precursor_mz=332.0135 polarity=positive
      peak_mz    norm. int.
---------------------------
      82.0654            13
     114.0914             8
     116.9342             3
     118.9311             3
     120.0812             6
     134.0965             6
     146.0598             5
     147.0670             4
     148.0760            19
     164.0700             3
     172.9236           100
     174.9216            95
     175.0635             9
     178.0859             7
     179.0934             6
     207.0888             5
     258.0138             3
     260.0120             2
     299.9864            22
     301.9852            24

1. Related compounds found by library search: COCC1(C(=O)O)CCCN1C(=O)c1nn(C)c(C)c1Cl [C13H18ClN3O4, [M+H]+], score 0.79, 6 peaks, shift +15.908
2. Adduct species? [M+H]+
3. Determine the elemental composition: C12H14BrNO5
4. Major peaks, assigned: 299.9864 C11H11BrNO4+, 172.9236 C5H2BrO2+, 82.0654 C5H8N+
5. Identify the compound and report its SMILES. COCC1(C(=O)O)CCCN1C(=O)c1coc(Br)c1
6. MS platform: Bruker timsTOF Pro 2
7. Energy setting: 40 eV
8. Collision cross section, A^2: 161.0
